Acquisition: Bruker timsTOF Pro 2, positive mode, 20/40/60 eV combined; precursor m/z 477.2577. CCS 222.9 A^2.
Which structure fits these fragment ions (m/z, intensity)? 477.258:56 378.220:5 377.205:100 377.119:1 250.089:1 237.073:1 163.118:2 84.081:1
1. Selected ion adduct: [M+Na]+
2. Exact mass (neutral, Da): 454.2692
3. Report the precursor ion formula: C24H34N6NaO3+
4. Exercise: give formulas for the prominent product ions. 377.205 C19H26N6NaO+
5. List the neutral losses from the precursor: C5H8O2 (a Boc group, as isobutene + CO2) to 377.205
6. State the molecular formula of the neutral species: C24H34N6O3
7. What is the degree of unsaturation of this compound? 11
8. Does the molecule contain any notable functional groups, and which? tertiary amine, carbamate, benzene ring, piperidine, pyrimidine
9. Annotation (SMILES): Cc1ccc2c(c1)c(=O)n(C)c1nnc(CN3CCCCC3C(C)NC(=O)OC(C)(C)C)n21
